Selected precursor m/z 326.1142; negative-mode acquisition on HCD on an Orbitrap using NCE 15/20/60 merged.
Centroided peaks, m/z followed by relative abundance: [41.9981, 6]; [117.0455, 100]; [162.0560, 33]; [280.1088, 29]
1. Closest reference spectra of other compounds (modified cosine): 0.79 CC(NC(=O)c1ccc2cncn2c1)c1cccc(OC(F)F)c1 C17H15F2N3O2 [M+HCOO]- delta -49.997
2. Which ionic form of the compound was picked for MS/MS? [M+HCOO]-
3. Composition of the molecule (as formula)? C16H15N3O2
4. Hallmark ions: 41.9981 = cyanate
5. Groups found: alcohol, nitrile, urea, benzene ring
6. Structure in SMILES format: N#Cc1ccc(NC(=O)NCC(O)c2ccccc2)cc1
